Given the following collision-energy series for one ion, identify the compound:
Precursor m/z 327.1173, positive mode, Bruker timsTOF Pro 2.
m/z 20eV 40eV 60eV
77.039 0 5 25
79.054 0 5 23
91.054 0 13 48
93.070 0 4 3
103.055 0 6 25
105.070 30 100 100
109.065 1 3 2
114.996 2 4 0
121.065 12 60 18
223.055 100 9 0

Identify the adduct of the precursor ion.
[M+H]+
What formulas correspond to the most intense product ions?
121.065 C8H9O+; 105.070 C8H9+; 103.055 C8H7+; 91.054 C7H7+; 79.054 C6H7+; 77.039 C6H5+
Which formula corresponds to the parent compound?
C18H18N2O2S
Structure, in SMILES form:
COc1ccccc1Cc1nnc(SC(C)c2ccccc2)o1
